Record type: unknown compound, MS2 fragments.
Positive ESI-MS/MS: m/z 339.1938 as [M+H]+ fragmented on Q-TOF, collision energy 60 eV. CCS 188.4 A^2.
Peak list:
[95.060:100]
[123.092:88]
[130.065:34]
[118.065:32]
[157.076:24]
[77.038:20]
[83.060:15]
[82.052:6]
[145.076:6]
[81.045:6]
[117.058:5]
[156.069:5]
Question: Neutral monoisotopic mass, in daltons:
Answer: 338.1855
Question: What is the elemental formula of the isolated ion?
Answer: C18H23N6O+
Question: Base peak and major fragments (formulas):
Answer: 157.076 C10H9N2+, 123.092 C7H11N2+, 95.060 C5H7N2+
Question: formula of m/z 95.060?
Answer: C5H7N2+
Question: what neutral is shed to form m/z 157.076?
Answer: C8H14N4O
Question: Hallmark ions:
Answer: 77.038 = phenyl
Question: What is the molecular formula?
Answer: C18H22N6O
Question: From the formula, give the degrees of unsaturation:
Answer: 11
Question: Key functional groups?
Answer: urea; benzene ring; pyrazole
Question: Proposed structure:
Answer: Cc1cc(CC(C)NC(=O)Nc2cnn(-c3ccccc3)c2C)n[nH]1
Question: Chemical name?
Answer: 1-(5-methyl-1-phenyl-1H-pyrazol-4-yl)-3-[1-(5-methyl-1H-pyrazol-3-yl)propan-2-yl]urea
